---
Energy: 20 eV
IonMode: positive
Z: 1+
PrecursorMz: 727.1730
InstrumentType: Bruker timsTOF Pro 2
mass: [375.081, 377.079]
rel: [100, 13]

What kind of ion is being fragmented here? [2M+Na]+. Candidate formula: C16H20N2O3S2. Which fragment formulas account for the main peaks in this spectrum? 375.081 C16H20N2NaO3S2+. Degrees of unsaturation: 8.
